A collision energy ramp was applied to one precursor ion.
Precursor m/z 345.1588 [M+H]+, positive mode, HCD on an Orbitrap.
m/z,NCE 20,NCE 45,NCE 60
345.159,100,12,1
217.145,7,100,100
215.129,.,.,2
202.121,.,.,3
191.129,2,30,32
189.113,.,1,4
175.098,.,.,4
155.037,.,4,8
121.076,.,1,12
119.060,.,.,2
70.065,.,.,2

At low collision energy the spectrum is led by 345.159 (C17H22ClN6+); at high energy, 217.145 (C12H17N4+) takes over.
Q: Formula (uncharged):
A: C17H21ClN6
Q: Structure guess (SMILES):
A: c1c(N2CCCC2)ncnc1N1CCN(c2ccncc2Cl)CC1
Q: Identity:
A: 4-[4-(3-CHLOROPYRIDIN-4-YL)PIPERAZIN-1-YL]-6-(PYRROLIDIN-1-YL)PYRIMIDINE
